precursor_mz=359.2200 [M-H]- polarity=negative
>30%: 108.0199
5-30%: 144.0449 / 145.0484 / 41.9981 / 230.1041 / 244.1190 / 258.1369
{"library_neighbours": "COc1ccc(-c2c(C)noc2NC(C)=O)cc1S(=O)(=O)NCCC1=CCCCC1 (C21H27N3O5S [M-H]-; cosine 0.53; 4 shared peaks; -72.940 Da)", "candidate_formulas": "C18H28N6O2 (-0.3 ppm), C23H30F2O (+2.2 ppm), C15H29FN6O3 (-3.4 ppm); 14 CHNOPSFCl formulas within 5 ppm", "formula": "C18H28N6O2", "diagnostic_ions": "41.9981 = cyanate", "smiles": "Cn1cc(C(=O)Nc2cnn(CCN3CCOCC3)c2)c(C(C)(C)C)n1", "instrument": "Orbitrap ID-X", "collision_energy": "60% (normalized)"}
